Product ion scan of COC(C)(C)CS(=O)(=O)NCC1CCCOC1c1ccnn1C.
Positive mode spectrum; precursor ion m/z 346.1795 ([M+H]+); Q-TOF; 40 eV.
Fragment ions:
strong (>30%): 167.119
medium (5-30%): 179.119 148.044 95.061
weak (<5%): 149.108 84.081 121.077 221.165 97.065 145.007 122.084 165.104
CCS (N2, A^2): 177.8
